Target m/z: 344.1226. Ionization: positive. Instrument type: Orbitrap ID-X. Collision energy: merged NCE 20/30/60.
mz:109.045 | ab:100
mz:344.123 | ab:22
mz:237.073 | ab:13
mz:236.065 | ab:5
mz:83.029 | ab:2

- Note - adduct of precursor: [M+H]+
- What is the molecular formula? C18H18FN3OS
- Determine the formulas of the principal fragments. 236.065 C11H11FN3S+, 109.045 C7H6F+
- Structure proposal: Cc1ccccc1OCc1nnc(SCc2ccc(F)cc2)n1C
- Name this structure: 3-[(4-fluorobenzyl)sulfanyl]-4-methyl-5-[(2-methylphenoxy)methyl]-4H-1,2,4-triazole
